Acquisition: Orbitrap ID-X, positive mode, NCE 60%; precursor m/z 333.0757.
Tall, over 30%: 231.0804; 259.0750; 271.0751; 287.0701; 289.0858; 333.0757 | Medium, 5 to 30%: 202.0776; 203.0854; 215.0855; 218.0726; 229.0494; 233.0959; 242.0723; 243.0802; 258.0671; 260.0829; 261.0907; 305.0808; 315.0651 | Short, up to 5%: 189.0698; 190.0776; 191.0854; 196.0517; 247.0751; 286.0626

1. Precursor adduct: [M+H]+
2. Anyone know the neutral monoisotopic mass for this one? 332.0685
3. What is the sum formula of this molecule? C20H12O5
4. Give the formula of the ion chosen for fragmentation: C20H13O5+
5. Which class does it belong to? Benzopyrans / 1-benzopyrans
6. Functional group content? lactone; phenol; benzene ring
7. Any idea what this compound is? fluorescein
8. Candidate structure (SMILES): O=C1OC2(c3ccc(O)cc3Oc3cc(O)ccc32)c2ccccc21
